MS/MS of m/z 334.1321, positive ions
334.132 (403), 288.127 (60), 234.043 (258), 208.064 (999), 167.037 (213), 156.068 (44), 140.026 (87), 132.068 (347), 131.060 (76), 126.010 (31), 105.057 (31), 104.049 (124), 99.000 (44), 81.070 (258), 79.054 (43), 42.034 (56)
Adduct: [M+H]+
Neutral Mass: 333.1244
Formula: C17H20ClN3O2
Precursor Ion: C17H21ClN3O2+
Fragments: 234.043 C11H9ClN3O+; 208.064 C10H11ClN3+; 81.070 C6H9+
Rdbe: 9
Groups: amide, benzene ring, pyrazole, aryl chloride
Smiles: Cc1cc(NC(=O)C2CCC(C)(C)O2)n(-c2ccc(Cl)cc2)n1
Instrument: Orbitrap ID-X, MSn scans merged into one pseudo-MS2
Collision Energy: merged NCE 20/40/45/60
